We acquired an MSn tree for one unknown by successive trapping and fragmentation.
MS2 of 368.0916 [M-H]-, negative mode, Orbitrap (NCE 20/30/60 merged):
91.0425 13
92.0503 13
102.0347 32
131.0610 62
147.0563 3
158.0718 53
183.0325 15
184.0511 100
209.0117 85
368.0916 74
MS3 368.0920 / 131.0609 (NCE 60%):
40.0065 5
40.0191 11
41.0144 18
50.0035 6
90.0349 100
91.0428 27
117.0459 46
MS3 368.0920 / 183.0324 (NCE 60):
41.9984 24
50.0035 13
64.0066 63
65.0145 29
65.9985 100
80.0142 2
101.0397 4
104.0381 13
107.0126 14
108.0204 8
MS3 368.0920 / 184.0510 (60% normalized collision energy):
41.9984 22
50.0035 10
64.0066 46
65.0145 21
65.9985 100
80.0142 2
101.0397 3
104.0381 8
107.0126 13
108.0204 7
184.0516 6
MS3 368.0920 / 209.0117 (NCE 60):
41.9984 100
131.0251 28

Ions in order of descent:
C18H15ClN5O2-, minus C10H8ClN3O2 gives C8H7N2-
C18H15ClN5O2-, minus C10H7N3O gives C8H8ClN2O-
C18H15ClN5O2-, minus C8H9ClN2O gives C10H6N3O-
C18H15ClN5O2-, minus C9H9N3 gives C9H6ClN2O2-
Q: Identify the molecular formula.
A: C18H16ClN5O2
Q: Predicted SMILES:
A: CC(=O)Nc1cc(NC(=O)Cc2cnn(-c3ccccc3)n2)ccc1Cl
